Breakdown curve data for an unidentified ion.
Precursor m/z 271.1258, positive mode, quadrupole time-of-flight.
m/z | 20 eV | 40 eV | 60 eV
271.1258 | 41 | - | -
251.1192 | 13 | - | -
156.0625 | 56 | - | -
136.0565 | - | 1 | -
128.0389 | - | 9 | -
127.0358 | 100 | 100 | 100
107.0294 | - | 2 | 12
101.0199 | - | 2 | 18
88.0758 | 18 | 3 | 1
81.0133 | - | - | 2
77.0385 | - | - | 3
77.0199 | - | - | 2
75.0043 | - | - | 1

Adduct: [M+H]+
What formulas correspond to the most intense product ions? 251.1192 C13H16FN2O2+; 156.0625 C8H8F2N+; 127.0358 C7H5F2+; 107.0294 C7H4F+; 88.0758 C4H10NO+
What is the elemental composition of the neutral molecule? C13H16F2N2O2
Please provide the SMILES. O=C(CNCc1ccc(F)cc1F)N1CCOCC1
What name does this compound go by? 2-{[(2,4-difluorophenyl)methyl]amino}-1-(morpholin-4-yl)ethan-1-one
